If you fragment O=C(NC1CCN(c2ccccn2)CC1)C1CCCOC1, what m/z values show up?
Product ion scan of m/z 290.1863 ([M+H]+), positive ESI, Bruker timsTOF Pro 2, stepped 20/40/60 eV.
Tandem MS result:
strong (>30%): 107.061 290.186
medium (5-30%): 78.034 133.077 161.108
weak (<5%): 118.053 146.085 178.134
Collision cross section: 168.8
